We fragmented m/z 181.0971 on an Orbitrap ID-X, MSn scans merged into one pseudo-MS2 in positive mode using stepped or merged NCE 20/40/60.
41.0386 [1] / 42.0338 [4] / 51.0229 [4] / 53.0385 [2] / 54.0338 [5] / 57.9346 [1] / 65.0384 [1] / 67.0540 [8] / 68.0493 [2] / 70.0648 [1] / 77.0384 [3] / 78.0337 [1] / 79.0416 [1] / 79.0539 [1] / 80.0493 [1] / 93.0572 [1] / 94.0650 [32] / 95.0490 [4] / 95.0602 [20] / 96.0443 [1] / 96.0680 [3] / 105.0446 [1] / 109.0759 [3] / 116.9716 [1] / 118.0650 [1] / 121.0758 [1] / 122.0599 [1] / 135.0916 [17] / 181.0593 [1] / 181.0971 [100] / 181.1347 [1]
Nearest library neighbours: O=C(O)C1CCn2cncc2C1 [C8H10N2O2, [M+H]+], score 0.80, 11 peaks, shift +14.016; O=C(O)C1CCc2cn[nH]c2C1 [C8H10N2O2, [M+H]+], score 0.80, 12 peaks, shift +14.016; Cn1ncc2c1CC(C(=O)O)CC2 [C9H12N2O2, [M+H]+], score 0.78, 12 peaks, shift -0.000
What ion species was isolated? [M+H]+
Monoisotopic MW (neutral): 180.0899
Determine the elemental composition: C9H12N2O2
Sum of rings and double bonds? 5
Deduced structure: Cc1ncc2n1CCC(C(=O)O)C2
